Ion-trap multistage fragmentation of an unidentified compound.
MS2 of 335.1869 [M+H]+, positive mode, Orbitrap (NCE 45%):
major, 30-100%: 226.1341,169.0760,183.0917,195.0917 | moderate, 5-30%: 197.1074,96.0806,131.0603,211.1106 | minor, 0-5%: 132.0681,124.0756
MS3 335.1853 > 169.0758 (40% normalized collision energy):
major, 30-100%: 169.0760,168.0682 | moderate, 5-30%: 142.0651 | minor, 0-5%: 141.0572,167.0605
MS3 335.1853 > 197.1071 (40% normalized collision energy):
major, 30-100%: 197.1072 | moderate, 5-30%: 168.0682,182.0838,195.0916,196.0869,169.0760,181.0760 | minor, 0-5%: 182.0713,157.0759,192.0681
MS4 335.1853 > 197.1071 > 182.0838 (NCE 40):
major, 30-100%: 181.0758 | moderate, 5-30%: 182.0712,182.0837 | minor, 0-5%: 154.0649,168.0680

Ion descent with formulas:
C20H23N4O+ -(C9H14N2O)-> C11H9N2+
C20H23N4O+ -(C7H10N2O)-> C13H13N2+ -(CH3)-> C12H10N2+
Q: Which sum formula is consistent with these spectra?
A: C20H22N4O
Q: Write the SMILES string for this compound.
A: c1cnc2nc(C3CCN(Cc4cc(C5CC5)on4)CC3)ccc2c1
